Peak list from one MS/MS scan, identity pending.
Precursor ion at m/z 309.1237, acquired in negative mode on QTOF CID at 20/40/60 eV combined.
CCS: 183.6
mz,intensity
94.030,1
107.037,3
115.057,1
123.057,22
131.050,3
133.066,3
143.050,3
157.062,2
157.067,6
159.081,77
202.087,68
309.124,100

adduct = [M-H]-
precursor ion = C18H17N2O3-
fragments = 202.087 C12H12NO2-, 159.081 C11H11O-, 157.067 C11H9O-, 123.057 C6H7N2O-, 107.037 C6H5NO-
formula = C18H18N2O3
groups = amide, phenol, benzene ring, pyridine
smiles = O=C(NCc1ncccc1O)C1CC12CCOc1ccccc12
name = N-[(3-hydroxypyridin-2-yl)methyl]-2,3-dihydrospiro[1-benzopyran-4,1'-cyclopropane]-3'-carboxamide
